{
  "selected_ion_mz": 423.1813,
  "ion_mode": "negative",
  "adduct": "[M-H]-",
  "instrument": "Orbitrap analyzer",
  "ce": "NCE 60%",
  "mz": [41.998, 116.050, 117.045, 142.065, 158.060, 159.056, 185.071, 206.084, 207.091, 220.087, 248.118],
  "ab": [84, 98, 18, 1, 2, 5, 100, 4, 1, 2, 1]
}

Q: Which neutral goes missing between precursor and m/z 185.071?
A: C15H14N2O
Q: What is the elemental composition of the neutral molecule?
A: C26H24N4O2
Q: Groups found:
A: amide, methoxy, benzene ring, indole, imidazole
Q: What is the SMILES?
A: COCCn1c(C(=O)NC(c2ccccc2)c2nc3ccccc3[nH]2)cc2ccccc21
Q: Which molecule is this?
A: N-[1H-benzimidazol-2-yl(phenyl)methyl]-1-(2-methoxyethyl)-1H-indole-2-carboxamide
